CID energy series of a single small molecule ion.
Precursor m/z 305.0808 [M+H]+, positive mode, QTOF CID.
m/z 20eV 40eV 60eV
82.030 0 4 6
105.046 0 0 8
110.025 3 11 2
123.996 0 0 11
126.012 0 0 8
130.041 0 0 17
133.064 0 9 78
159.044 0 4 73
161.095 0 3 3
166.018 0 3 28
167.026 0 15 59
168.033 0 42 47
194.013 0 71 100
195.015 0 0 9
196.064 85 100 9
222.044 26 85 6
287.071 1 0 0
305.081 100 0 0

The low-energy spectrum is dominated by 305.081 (C14H14ClN4O2+), the high-energy spectrum by 194.013 (C8H5ClN3O+).
fragments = 222.044 C10H9ClN3O+, 196.064 C9H11ClN3+, 194.013 C8H5ClN3O+, 168.033 C7H7ClN3+, 166.018 C7H5ClN3+, 110.025 C5H4NO2+
formula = C14H13ClN4O2
smiles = CCn1c(NC(=O)Cc2ccon2)nc2cc(Cl)ccc21
